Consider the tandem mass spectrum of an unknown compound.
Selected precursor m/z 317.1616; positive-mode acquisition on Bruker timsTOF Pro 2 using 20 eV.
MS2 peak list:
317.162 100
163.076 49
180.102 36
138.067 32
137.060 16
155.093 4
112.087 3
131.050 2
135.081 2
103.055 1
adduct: [M+H]+
formula: C16H20N4O3
smiles: CCn1cc(NC(=O)NC2COc3c(cccc3OC)C2)cn1
